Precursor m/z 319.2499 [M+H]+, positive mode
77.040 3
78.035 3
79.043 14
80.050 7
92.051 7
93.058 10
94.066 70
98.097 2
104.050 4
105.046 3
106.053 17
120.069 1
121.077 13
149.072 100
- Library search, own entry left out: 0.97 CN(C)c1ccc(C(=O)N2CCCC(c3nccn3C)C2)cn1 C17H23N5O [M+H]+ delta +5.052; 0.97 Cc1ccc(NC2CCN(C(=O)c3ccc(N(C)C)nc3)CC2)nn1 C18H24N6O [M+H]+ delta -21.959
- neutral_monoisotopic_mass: 318.2420
- Candidate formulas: C18H30N4O (+2.1 ppm), C18H38S2 (+3.6 ppm), C17H35ClN2O (-3.7 ppm), C17H34O5 (+6.3 ppm), C15H34N4OS (-8.5 ppm); 8 CHNOPSFCl formulas within 10 ppm
- Candidate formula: C18H30N4O
- Which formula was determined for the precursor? C18H31N4O+
- Major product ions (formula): 149.072 C8H9N2O+, 121.077 C7H9N2+, 106.053 C6H6N2+, 94.066 C6H8N+, 93.058 C6H7N+, 92.051 C6H6N+, 80.050 C5H6N+, 79.043 C5H5N+
- Compound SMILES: CC(C)CN(C(=O)c1ccc(N(C)C)nc1)C1CCN(C)CC1
- Instrument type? Bruker timsTOF Pro 2
- Energy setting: 60 eV
- Collision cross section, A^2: 183.4
